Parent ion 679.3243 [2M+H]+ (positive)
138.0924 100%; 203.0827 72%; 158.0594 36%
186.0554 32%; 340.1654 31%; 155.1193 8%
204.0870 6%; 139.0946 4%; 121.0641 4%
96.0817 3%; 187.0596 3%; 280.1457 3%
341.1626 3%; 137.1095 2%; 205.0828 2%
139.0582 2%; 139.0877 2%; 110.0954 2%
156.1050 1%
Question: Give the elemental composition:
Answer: C19H21N3O3
Question: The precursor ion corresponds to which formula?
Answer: C38H43N6O6+
Question: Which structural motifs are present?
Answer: amide; lactam; benzene ring; pyridine
Question: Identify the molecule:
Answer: rac-N-[(3aR,7aS)-2-oxo-octahydro-1H-indol-3a-yl]-2-(1-oxo-1,2-dihydroisoquinolin-3-yl)acetamide
Question: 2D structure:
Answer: O=C1CC2(NC(=O)Cc3cc4ccccc4c(=O)[nH]3)CCCCC2N1
Question: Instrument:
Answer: Bruker timsTOF Pro 2
Question: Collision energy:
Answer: 60 eV
Question: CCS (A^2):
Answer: 244.1
